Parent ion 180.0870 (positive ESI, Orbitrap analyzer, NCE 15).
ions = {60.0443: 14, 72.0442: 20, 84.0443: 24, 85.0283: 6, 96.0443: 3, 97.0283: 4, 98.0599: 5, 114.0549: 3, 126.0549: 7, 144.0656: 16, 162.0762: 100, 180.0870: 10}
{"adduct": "[M+H]+", "candidate_formulas": "C6H13NO5 (+2.0 ppm), C7H17NS2 (-2.9 ppm)", "formula": "C6H13NO5", "neutral_losses": "H2O (water) to 162.0762, H4O2 (two waters) to 144.0656", "np_class": "Carbohydrates > Aminosugars and aminoglycosides", "smiles": "NC(C=O)C(O)C(O)C(O)CO", "reported_from": "Escherichia coli"}
